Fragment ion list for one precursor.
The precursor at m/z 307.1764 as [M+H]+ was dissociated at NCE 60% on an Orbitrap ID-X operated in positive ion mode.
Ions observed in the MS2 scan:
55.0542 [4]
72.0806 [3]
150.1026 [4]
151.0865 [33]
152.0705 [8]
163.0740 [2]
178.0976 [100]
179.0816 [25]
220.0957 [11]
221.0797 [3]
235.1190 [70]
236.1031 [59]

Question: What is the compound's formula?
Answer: C15H22N4O3
Question: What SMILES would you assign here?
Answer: CCc1cnc2c(c1NC(CC)CO)c(=O)n(C)c(=O)n2C
